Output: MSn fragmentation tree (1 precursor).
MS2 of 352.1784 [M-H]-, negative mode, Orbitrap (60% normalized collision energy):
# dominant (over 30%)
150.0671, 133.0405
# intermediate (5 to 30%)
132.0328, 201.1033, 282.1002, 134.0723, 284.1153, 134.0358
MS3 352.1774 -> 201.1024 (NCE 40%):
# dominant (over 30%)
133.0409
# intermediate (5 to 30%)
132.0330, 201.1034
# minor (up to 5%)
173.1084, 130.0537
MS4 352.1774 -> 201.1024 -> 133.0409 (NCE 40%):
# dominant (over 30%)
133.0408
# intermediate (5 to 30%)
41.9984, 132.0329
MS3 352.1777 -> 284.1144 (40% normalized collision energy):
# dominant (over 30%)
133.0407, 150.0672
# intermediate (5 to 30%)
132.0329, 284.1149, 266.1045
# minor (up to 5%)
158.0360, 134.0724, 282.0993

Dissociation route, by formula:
C19H22N5O2- -(C7H9N3O)-> C12H13N2O- -(C5H8)-> C7H5N2O-
C19H22N5O2- -(C5H8)-> C14H14N5O2-
Composition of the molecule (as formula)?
C19H23N5O2
Structure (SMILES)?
n1(C2CCCC2)c(=O)[nH]c2cc(C(=O)Nc3cc(C(C)C)[nH]n3)ccc21
